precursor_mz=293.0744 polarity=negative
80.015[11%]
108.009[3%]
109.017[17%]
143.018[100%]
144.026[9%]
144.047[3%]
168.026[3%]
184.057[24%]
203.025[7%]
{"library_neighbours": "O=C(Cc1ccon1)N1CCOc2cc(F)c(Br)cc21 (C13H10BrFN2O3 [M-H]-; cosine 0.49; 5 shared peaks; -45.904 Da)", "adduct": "[M-H]-", "neutral_mass": "294.0816", "formula": "C14H12F2N2O3", "rdbe": "9", "smiles": "CC1CN(C(=O)Cc2ccon2)c2cc(F)c(F)cc2O1", "instrument": "Bruker timsTOF Pro 2", "collision_energy": "40 eV", "ccs": "170.0"}
